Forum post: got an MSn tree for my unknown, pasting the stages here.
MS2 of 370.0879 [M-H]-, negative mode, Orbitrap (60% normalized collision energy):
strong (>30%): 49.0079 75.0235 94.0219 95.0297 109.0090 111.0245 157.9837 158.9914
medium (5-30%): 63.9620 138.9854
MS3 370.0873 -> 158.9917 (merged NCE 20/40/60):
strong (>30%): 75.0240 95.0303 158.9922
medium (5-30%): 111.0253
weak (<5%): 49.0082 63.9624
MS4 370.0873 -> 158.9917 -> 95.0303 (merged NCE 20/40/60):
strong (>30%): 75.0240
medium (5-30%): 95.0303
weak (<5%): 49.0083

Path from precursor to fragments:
C15H17FN3O5S- -(C9H13N3O3)-> C6H4FO2S- -(O2S)-> C6H4F-
1. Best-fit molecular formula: C15H18FN3O5S
2. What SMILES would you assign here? COCCn1nc(C)c(NS(=O)(=O)c2ccc(C(=O)O)c(F)c2)c1C
